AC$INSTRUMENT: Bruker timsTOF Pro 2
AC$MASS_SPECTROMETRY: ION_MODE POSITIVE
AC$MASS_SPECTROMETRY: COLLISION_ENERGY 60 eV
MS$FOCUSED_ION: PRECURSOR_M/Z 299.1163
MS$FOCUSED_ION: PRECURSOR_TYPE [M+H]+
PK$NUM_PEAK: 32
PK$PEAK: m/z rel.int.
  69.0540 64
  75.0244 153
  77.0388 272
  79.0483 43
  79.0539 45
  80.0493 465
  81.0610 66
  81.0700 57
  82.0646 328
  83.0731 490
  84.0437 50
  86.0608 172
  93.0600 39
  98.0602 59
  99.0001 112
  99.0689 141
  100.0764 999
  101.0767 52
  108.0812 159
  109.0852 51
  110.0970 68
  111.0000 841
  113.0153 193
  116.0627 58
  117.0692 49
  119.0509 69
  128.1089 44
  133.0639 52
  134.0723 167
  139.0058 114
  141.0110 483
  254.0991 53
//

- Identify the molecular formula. C14H19ClN2O3
- SMILES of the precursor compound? NC(=O)C1CC(O)CN1CCCOc1ccc(Cl)cc1
- Record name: 1-[3-(4-chlorophenoxy)propyl]-4-hydroxypyrrolidine-2-carboxamide
